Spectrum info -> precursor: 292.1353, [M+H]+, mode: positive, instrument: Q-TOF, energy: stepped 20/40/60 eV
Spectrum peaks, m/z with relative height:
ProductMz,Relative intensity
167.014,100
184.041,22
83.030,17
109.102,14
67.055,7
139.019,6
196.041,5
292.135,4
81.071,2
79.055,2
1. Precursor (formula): C16H19FNO3+
2. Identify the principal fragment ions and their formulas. 184.041 C8H7FNO3+; 167.014 C8H4FO3+; 139.019 C7H4FO2+; 109.102 C8H13+; 67.055 C5H7+
3. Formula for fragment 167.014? C8H4FO3+
4. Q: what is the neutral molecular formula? C16H18FNO3
5. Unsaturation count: 8
6. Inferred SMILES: O=C(O)c1ccc(C(=O)NCCCC2C=CCC2)c(F)c1
